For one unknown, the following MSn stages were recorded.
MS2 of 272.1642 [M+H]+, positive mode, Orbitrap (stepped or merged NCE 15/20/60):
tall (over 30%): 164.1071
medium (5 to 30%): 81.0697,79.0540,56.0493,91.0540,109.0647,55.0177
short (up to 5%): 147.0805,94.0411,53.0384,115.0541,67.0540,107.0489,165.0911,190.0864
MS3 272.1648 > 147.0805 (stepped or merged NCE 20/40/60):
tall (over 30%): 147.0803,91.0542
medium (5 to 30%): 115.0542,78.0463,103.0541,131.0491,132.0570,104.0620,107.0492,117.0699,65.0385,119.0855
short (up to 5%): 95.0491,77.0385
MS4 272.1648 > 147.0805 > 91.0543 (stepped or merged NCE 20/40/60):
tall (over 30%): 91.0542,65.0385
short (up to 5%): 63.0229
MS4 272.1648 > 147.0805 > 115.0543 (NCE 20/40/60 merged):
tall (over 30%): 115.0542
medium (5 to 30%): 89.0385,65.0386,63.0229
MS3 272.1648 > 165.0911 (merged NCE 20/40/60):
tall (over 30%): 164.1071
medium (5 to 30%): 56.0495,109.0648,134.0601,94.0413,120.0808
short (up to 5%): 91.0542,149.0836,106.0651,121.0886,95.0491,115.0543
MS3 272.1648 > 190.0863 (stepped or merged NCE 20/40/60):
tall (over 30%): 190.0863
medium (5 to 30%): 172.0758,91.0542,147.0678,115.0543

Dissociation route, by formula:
C17H22NO2+ -(C7H11NO)-> C10H11O+ -(C3H4O)-> C7H7+
C17H22NO2+ -(C7H11NO)-> C10H11O+ -(CH4O)-> C9H7+
C17H22NO2+ -(C6H10)-> C11H12NO2+
{"formula": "C17H21NO2", "smiles": "COc1ccc(C2(NC(=O)C3CC3C3CC3)CC2)cc1"}
